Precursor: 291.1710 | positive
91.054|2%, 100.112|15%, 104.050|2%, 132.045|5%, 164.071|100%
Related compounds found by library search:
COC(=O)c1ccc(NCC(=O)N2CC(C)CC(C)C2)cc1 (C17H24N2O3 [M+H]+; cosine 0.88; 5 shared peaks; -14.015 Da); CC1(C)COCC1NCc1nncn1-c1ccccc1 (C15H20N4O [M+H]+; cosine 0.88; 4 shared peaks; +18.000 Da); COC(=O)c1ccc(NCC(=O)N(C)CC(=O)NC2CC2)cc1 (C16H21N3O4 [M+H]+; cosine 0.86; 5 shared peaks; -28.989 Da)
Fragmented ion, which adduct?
[M+H]+
Formula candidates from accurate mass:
C9H22N8OS (0.0 ppm), C16H22N2O3 (+2.3 ppm), C14H27O4P (-3.4 ppm), C13H26N2O3S (-9.3 ppm); 14 CHNOPSFCl formulas within 10 ppm
What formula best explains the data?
C16H22N2O3
2D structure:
COC(=O)c1ccc(NCC(=O)N2CCCCCC2)cc1
Instrument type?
Bruker timsTOF Pro 2
CE:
40 eV
CCS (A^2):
175.6
